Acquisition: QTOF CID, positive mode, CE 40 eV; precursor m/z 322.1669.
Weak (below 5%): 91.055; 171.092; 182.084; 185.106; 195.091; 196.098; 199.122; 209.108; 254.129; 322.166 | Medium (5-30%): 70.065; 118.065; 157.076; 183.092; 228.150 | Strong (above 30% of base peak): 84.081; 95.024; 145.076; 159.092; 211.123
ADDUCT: [M+H]+
FRAGMENTS: 228.150 C14H18N3+, 211.123 C14H15N2+, 183.092 C12H11N2+, 159.092 C10H11N2+, 145.076 C9H9N2+, 118.065 C8H8N+, 95.024 C4H3N2O+, 84.081 C5H10N+
FORMULA: C18H19N5O
SMILES: O=C(c1cn[nH]c1)N1CCCCC1c1nc(-c2ccccc2)c[nH]1
